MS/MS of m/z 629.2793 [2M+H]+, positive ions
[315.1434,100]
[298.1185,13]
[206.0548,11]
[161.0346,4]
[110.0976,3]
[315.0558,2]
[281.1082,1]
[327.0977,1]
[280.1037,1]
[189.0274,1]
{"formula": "C14H17F3N4O", "fragments": "110.0976 C7H12N+", "smiles": "c1(C(F)(F)F)cc(C)nc(C(=O)N2CC(N)C3(CCC3)C2)n1", "instrument": "Bruker timsTOF Pro 2", "collision_energy": "stepped 20/40/60 eV", "ccs": "229.8"}
